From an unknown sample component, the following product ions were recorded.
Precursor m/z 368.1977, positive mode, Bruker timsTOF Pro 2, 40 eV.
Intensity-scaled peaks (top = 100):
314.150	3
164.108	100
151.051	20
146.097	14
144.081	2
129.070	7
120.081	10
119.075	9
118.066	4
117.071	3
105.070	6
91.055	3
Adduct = [M+H]+
Neutral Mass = 367.1896
Precursor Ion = C21H26N3O3+
Fragments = 164.108 C10H14NO+; 151.051 C7H7N2O2+; 146.097 C10H12N+
Diagnostic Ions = 91.055 = benzyl/tropylium
Formula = C21H25N3O3
Rdbe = 11
Groups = urea; benzene ring; pyridine; morpholine
Smiles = O=C(NCc1ccnc(OCC2CC2)c1)N1CCOC(c2ccccc2)C1
